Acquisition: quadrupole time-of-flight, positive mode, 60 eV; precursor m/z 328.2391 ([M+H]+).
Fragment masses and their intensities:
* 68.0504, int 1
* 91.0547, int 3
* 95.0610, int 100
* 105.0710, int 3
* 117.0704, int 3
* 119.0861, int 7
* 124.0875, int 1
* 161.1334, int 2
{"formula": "C20H29N3O", "smiles": "c1(C(C)C(=O)N(CC)Cc2cnn(C)c2)cccc(CC(C)C)c1", "name": "N-ethyl-N-[(1-methyl-1H-pyrazol-4-yl)methyl]-2-[3-(2-methylpropyl)phenyl]propanamide"}
